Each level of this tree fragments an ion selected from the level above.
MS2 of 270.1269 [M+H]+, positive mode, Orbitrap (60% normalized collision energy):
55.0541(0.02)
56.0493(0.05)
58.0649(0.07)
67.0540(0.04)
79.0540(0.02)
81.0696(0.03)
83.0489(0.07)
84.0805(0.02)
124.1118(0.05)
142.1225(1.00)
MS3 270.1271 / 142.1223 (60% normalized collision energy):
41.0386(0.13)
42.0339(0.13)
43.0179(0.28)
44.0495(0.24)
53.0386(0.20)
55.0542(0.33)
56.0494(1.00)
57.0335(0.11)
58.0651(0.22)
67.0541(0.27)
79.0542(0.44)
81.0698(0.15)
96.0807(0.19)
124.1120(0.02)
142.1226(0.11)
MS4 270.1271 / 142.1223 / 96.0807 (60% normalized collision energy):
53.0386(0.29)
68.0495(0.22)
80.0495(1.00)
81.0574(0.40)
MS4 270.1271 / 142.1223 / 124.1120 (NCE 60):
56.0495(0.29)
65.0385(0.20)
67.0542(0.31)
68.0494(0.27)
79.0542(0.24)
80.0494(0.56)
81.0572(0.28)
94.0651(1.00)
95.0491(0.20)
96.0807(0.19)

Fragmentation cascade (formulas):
C12H20N3O2S+, minus C4H4N2OS gives C8H16NO+, minus C2H6O gives C6H10N+
C12H20N3O2S+, minus C4H4N2OS gives C8H16NO+, minus H2O gives C8H14N+
Molecular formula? C12H19N3O2S
Report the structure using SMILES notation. CC(C(=O)Nc1nccs1)N1CCC(CO)CC1
